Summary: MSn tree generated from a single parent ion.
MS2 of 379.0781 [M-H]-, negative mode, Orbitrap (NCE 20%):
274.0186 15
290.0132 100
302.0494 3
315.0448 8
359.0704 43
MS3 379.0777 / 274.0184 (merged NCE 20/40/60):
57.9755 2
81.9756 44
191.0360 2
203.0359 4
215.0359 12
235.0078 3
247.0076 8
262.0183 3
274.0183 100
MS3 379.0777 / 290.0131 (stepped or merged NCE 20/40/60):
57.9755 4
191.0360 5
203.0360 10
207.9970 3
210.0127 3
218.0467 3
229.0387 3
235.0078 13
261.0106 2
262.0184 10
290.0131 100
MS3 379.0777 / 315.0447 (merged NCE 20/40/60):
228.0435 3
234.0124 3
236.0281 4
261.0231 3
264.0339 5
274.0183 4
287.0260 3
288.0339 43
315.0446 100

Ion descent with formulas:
C18H12FN6OS-, minus C4H8FNO gives C14H4N5S-
C18H12FN6OS-, minus C2H5FO gives C16H7N6S-
1. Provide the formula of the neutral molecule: C18H13FN6OS
2. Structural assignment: N1(c2sc(-c3ncn[nH]3)c(-c3ccc(C#N)cc3F)c2C#N)CCOCC1
